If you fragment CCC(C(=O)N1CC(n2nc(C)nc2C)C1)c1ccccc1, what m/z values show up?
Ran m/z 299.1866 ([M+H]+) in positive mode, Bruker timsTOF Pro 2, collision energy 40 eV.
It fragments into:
strong (>30%): 91.0546 [C7H7+] 98.0718 [C4H8N3+]
medium (5-30%): 119.0863 [C9H11+]
weak (<5%): 124.0878 [C6H10N3+]
CCS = 175.2
